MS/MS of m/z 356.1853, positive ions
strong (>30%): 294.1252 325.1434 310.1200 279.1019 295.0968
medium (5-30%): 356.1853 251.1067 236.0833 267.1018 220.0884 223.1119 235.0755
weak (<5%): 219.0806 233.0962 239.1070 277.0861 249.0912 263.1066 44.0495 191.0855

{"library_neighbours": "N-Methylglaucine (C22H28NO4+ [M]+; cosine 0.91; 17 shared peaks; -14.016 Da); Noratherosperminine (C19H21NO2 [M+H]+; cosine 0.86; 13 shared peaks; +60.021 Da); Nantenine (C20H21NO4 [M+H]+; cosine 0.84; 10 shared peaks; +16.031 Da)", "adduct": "[M+H]+", "neutral_mass": "355.1784", "candidate_formulas": "C13H29N3O6S (+0.9 ppm), C21H25NO4 (-0.9 ppm), C12H27FN5O4P (-1.3 ppm); 23 CHNOPSFCl formulas within 5 ppm", "formula": "C21H25NO4", "fragments": "325.1434 C20H21O4+, 310.1200 C19H18O4+, 295.0968 C18H15O4+, 294.1252 C19H18O3+, 279.1019 C18H15O3+", "neutral_losses": "CH5N (methylamine) to 325.1434", "class": "Alkaloids and derivatives / Aporphines", "name": "Glaucine", "smiles": "c12cc(OC)c(OC)cc1CC1c3c(cc(OC)c(OC)c3-2)CCN1C", "reported_from": "Glaucium flavum, Berberis integerrima, Berberis nummularia, Liriodendron tulipifera and 43 more", "instrument": "Orbitrap ID-X", "collision_energy": "merged NCE 20/30/60"}
